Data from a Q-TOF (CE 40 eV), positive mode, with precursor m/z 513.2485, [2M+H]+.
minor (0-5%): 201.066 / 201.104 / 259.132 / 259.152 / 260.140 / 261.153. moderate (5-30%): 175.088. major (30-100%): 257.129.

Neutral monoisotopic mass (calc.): 256.1212
Predicted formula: C15H16N2O2
Proposed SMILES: N(C(=O)C1CC1C)c1cccc2c(=O)n(C)ccc12
Name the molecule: 2-methyl-N-(2-methyl-1-oxo-1,2-dihydroisoquinolin-5-yl)cyclopropane-1-carboxamide
